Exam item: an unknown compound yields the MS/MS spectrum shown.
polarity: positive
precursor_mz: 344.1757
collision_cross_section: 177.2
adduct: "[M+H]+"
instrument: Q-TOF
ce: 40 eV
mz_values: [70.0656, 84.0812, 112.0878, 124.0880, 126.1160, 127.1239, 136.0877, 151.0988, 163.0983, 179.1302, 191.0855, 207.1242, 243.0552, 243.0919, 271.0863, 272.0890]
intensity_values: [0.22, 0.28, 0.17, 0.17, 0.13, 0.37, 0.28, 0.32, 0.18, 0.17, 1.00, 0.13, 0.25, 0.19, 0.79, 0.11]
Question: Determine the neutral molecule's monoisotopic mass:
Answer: 343.1678
Question: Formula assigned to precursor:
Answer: C14H26N5O3S+
Question: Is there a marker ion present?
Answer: 84.0812 = tetrahydropyridinium (piperidine type)
Question: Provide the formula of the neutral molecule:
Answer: C14H25N5O3S
Question: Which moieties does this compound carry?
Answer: lactam, sulfonamide, pyrazole
Question: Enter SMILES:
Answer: N(C1CCCN(c2ccnn2CC)C1=O)S(=O)(=O)N(CC)CC
